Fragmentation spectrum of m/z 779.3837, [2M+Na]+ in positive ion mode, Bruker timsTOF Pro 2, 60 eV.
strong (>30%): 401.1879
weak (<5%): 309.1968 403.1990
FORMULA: C20H30N2O3S
PRECURSOR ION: C40H60N4NaO6S2+
RDBE: 7
SMILES: CC(C)(C)c1ccc(C2CCCN2C(=O)CCN2CCCS2(=O)=O)cc1
